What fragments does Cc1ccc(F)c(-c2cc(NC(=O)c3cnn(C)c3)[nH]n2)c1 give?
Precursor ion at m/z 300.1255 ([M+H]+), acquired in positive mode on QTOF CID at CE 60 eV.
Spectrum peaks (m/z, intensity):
148.057[5];146.053[26];145.045[3];127.055[7];125.039[2];121.045[3];116.050[4];109.040[100];101.039[6];83.061[8];82.029[5];81.045[2];77.039[2]
